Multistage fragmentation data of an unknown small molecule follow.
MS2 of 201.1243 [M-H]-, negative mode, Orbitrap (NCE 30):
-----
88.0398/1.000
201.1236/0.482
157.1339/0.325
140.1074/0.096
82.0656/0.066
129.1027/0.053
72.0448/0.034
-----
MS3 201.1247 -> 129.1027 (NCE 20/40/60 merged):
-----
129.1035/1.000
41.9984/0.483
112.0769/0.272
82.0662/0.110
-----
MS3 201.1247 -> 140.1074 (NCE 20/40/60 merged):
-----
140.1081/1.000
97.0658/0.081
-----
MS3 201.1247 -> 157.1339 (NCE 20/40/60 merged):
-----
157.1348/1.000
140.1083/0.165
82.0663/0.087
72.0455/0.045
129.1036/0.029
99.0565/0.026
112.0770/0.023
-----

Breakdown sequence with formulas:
C9H17N2O3- -(C3H4O2)-> C6H13N2O-
C9H17N2O3- -(CH3NO2)-> C8H14NO-
C9H17N2O3- -(CO2)-> C8H17N2O-
From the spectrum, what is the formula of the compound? C9H18N2O3. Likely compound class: Organic acids and derivatives > Carboxylic acids and derivatives. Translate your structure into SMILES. CC(C)CC(N)C(=O)NC(C)C(=O)O. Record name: L-Leucyl-L-alanine.
